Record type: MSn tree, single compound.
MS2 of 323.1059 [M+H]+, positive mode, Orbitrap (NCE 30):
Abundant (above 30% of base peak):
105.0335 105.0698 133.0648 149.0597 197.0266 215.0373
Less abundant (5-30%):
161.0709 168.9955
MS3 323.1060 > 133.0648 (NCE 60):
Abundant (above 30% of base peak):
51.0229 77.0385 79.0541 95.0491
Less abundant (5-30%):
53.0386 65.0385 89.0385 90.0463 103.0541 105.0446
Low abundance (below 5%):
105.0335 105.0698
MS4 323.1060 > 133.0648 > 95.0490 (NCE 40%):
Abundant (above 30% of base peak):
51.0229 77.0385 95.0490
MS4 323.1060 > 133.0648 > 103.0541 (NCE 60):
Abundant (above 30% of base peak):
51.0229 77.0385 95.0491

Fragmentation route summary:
C15H19N2O4S+ -(C6H10N2O3S)-> C9H9O+ -(C3H2)-> C6H7O+
C15H19N2O4S+ -(C6H10N2O3S)-> C9H9O+ -(CH2O)-> C8H7+
Q: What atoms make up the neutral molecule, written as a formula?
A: C15H18N2O4S
Q: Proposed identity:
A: N-[5-(propan-2-yl)-1,2-oxazol-3-yl]-3,4-dihydro-2H-1-benzopyran-8-sulfonamide
Q: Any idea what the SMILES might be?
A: CC(C)c1cc(NS(=O)(=O)c2cccc3c2OCCC3)no1
